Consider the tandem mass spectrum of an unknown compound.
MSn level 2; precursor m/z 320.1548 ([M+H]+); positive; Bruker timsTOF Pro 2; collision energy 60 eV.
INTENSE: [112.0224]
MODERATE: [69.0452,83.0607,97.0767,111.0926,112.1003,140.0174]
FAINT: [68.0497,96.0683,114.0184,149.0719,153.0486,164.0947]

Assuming [M+H]+, what neutral mass results? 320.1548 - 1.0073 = 319.1475 Da.
formula_candidates=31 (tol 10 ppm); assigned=C15H21N5OS; error=+2.6 ppm; rdbe=8
Here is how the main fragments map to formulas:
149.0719 C8H9N2O+, loss of C7H13N3S
140.0174 C6H6NOS+, loss of C9H16N4
112.1003 C6H12N2+, loss of C9H10N3OS
112.0224 C5H6NS+, loss of C10H16N4O
111.0926 C6H11N2+, loss of C9H11N3OS
97.0767 C5H9N2+, loss of C10H13N3OS
83.0607 C4H7N2+, loss of C11H15N3OS
69.0452 C3H5N2+, loss of C12H17N3OS
Give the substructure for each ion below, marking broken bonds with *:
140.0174 *C(=O)c1cnc(CC)s1
112.1003 *C1CN(*)CCN1CC
112.0224 *c1cnc(CC)s1
111.0926 *C1CN(*)CCN1CC
Pretty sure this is 1-ethyl-4-(2-ethyl-1,3-thiazole-5-carbonyl)-2-(1H-imidazol-2-yl)piperazine, C15H21N5OS, SMILES CCc1ncc(C(=O)N2CCN(CC)C(c3ncc[nH]3)C2)s1.
